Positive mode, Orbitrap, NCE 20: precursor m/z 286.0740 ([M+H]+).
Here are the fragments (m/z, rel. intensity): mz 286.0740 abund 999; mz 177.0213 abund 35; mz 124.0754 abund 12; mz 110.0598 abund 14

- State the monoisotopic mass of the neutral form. 285.0669
- Which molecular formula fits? C15H12ClN3O
- What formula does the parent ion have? C15H13ClN3O+
- Fragment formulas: 177.0213 C9H6ClN2+
- Structure, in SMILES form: Cc1ccc(-n2c(C)nc3cc(Cl)ccc3c2=O)nc1
